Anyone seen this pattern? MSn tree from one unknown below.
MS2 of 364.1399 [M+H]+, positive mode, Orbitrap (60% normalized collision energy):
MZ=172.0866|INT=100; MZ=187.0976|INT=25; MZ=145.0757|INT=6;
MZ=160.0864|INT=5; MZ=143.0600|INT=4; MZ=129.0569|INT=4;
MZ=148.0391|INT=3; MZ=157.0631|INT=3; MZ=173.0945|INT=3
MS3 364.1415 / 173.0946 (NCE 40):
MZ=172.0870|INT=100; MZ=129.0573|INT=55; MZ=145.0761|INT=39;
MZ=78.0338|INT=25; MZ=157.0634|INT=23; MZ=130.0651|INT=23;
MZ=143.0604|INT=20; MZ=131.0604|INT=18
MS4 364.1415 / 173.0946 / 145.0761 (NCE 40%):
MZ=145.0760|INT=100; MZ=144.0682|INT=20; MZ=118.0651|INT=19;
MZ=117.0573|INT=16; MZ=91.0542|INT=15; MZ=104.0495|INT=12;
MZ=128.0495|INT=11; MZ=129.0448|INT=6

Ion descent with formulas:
C19H18N5O3+, minus C9H7N2O3 gives C10H11N3+, minus CH2N gives C9H9N2+
Which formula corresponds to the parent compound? C19H17N5O3
Enter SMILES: Cn1nc(-c2cccnc2)cc1CNC(=O)Cn1c(=O)oc2ccccc21
